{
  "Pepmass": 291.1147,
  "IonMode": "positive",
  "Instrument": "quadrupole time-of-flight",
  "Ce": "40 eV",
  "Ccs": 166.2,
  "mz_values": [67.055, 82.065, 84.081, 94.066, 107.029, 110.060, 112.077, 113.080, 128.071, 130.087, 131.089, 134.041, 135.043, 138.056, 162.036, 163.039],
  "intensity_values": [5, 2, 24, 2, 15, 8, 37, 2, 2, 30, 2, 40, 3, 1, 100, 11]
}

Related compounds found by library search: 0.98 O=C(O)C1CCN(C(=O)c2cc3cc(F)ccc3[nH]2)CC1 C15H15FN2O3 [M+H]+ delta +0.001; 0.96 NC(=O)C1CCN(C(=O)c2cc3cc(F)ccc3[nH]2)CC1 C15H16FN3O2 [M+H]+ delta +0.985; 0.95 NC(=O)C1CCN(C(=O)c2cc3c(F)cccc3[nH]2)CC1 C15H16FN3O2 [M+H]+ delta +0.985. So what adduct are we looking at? [M+H]+. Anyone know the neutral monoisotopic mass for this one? 290.1067. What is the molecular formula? C15H15FN2O3. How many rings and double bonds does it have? 9. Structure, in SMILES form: O=C(O)C1CCN(C(=O)c2cc3c(F)cccc3[nH]2)CC1.
